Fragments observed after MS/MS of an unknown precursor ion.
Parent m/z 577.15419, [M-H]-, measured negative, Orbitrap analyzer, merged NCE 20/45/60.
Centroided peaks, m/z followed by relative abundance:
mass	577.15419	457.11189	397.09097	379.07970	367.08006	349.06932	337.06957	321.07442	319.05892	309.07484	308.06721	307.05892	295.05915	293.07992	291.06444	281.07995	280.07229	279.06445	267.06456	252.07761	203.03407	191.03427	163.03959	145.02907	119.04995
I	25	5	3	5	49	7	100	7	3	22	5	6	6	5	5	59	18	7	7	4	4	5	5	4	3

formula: C27H30O14
smiles: OC1C(O)C(CO)OC(c2c(O)c(C3OC(CO)C(O)C(O)C3O)c(O)c3c(=O)cc(-c4ccccc4)oc23)C1O
name: chrisin-6,8-C-glycoside
reported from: Passiflora quadrangularis, Lychnophora ericoides
